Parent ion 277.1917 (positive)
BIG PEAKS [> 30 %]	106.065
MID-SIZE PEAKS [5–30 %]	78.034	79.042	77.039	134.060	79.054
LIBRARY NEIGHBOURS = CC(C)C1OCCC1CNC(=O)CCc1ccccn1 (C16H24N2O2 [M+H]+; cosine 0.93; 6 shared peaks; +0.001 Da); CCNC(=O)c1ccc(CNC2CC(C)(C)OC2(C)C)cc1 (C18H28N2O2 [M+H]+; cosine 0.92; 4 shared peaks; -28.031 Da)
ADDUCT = [M+H]+
CANDIDATE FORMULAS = C16H24N2O2 (+2.3 ppm), C9H21FN8O (+7.9 ppm), C13H28N2O2S (-9.9 ppm); 8 CHNOPSFCl formulas within 10 ppm
FORMULA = C16H24N2O2
FRAGMENTS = 134.060 C8H8NO+; 106.065 C7H8N+; 79.054 C6H7+; 79.042 C5H5N+; 78.034 C5H4N+; 77.039 C6H5+
GROUPS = amide, pyridine
NAME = N-{[(2R,3R)-2-(propan-2-yl)oxolan-3-yl]methyl}-2-(pyridin-3-yl)propanamide
SMILES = CC(C(=O)NCC1CCOC1C(C)C)c1cccnc1
INSTRUMENT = Bruker timsTOF Pro 2
COLLISION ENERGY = 60 eV
CCS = 172.8
